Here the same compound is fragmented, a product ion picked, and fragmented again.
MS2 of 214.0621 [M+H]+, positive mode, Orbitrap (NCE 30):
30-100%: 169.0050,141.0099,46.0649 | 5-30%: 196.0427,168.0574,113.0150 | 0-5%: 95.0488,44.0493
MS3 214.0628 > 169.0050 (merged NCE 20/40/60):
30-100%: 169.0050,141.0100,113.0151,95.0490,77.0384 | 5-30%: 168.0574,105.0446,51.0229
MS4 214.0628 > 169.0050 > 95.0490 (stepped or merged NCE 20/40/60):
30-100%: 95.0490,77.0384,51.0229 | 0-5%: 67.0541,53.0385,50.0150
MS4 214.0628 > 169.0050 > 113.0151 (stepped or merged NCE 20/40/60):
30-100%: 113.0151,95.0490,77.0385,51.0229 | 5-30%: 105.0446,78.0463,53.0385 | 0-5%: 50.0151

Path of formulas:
C10H13ClNO2+ -(C2H7N)-> C8H6ClO2+ -(C2O2)-> C6H6Cl+
Predicted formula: C10H12ClNO2
What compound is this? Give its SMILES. CN(C)C(C(=O)O)c1ccc(Cl)cc1
